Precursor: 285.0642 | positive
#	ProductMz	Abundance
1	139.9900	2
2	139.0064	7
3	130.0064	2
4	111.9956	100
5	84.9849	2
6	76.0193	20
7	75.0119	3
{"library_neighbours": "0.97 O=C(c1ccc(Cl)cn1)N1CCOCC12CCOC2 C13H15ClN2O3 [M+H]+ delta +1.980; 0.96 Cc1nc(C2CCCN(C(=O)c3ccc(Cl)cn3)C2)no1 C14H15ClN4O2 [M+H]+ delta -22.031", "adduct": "[M+H]+", "candidate_formulas": "C12H13ClN2O4 (+1.9 ppm), C8H14F2N4OS2 (-2.8 ppm), C10H9F5N2O2 (-5.3 ppm), C12H13ClF4O (-7.7 ppm), C15H9FN2O3 (-9.8 ppm); 48 CHNOPSFCl formulas within 10 ppm", "formula": "C12H13ClN2O4", "smiles": "O=C(O)CC1COCCN1C(=O)c1ccc(Cl)cn1", "name": "2-[4-(5-chloropyridine-2-carbonyl)morpholin-3-yl]acetic acid", "instrument": "Bruker timsTOF Pro 2", "collision_energy": "60 eV", "ccs": "157.8"}
